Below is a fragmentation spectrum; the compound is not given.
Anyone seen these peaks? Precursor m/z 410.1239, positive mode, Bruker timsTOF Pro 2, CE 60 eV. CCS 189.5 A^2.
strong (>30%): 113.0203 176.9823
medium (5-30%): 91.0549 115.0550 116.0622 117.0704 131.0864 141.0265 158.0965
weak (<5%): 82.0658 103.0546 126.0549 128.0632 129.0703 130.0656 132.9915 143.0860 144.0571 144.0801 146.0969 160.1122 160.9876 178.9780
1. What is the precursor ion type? [M+H]+
2. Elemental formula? C20H21F2NO4S
3. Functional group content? ester, sulfonamide, benzene ring, piperidine, aryl fluoride
4. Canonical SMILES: CCOC(=O)C1(c2ccccc2)CCN(S(=O)(=O)c2ccc(F)c(F)c2)CC1
